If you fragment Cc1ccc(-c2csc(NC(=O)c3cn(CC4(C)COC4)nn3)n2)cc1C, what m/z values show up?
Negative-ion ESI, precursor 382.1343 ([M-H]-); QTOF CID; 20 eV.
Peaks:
strong (>30%): 203.065 [C11H11N2S-]
medium (5-30%): 227.065 296.122 354.127 382.133 [C19H20N5O2S-]
weak (<5%): 202.057 [C11H10N2S-]
CCS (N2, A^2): 210.4
